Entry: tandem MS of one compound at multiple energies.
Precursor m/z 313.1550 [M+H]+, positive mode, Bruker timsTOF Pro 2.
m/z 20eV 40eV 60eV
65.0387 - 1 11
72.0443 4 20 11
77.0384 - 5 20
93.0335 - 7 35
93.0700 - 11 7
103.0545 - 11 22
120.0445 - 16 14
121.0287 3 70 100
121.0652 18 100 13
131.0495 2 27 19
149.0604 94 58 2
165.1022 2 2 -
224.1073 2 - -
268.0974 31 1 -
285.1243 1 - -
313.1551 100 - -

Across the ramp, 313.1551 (C18H21N2O3+) is the base peak at the low end and 121.0287 (C7H5O2+) at the high end.
Neutral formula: C18H20N2O3
Enter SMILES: CCOc1ccccc1C(=O)Nc1ccc(C(=O)N(C)C)cc1
